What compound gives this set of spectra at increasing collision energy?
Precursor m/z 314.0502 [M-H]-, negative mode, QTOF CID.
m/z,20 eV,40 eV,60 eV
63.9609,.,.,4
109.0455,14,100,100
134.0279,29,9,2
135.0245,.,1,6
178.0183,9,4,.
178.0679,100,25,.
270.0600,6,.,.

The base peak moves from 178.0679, C10H9FNO-, at the lowest energy to 109.0455, C7H6F-, at the highest.
Fragments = 178.0679 C10H9FNO-; 134.0279 C4H8NO2S-; 109.0455 C7H6F-
Formula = C13H14FNO5S
Smiles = O=C(O)C1CS(=O)(=O)CCN1C(=O)Cc1ccc(F)cc1
